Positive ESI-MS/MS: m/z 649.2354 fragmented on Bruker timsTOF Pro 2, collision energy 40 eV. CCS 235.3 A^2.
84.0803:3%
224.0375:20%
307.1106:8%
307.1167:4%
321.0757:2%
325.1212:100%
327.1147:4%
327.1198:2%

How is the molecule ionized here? [2M+H]+. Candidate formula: C15H20N2O4S. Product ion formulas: 325.1212 C15H21N2O4S+; 224.0375 C10H10NO3S+. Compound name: 2-[3-(3-hydroxypiperidine-1-carbonyl)phenyl]-1lambda6,2-thiazolidine-1,1-dione. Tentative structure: O=C(c1cccc(N2CCCS2(=O)=O)c1)N1CCCC(O)C1.
